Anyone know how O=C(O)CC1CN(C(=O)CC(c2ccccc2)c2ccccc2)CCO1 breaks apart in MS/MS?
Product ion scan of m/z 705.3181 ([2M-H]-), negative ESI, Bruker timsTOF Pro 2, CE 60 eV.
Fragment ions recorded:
m/z 225.0922 | 1000; 144.0666 | 232 <C6H10NO3->; 352.1550 | 174 <C21H22NO4->; 181.1019 | 98 <C14H13->; 207.0815 | 75 <C15H11O->; 179.0865 | 48 <C14H11->; 268.1344 | 37 <C17H18NO2->; 278.1540 | 20 <C19H20NO->.
CCS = 258.4
